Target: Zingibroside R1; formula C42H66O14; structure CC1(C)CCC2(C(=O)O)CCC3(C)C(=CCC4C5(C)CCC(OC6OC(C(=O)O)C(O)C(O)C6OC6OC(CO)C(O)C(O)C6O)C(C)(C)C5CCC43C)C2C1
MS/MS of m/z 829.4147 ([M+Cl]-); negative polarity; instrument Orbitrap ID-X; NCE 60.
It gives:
59.013(100) / 71.013(88) / 85.029(74) / 99.008(65) / 75.008(61) / 113.024(50)
